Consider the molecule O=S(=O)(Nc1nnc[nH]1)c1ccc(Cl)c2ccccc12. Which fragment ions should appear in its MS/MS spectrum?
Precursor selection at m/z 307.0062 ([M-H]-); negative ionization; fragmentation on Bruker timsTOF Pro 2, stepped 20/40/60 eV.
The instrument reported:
BEGIN PEAKS
82.029 [4]
161.016 [51] [C10H6Cl-]
177.012 [5]
201.022 [4]
224.979 [40] [C10H6ClO2S-]
243.044 [8]
307.006 [100] [C12H8ClN4O2S-]
END PEAKS
